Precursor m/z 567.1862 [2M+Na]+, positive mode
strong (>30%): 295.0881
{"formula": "C15H16N2OS", "instrument": "Bruker timsTOF Pro 2", "collision_energy": "40 eV", "ccs": "221.3"}
